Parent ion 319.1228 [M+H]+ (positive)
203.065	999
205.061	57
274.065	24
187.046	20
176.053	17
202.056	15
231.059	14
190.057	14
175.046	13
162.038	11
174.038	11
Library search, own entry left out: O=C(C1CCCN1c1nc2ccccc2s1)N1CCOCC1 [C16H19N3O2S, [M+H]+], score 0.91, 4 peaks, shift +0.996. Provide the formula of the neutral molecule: C15H18N4O2S. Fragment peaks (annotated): 203.065 C11H11N2S+. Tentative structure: CCNC(=O)NC(=O)CNc1cccc(-c2nc(C)cs2)c1. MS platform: Bruker timsTOF Pro 2. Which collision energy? 40 eV. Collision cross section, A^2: 168.2.
